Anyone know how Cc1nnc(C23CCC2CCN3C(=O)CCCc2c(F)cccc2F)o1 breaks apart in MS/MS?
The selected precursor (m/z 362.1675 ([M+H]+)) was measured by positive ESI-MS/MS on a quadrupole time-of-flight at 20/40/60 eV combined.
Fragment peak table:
strong (>30%): 180.114 127.036 [C7H5F2+] 96.081 [C6H10N+] 362.168 [C19H22F2N3O2+]
medium (5-30%): 138.103 82.066 [C5H8N+] 121.077
Collision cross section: 179.1
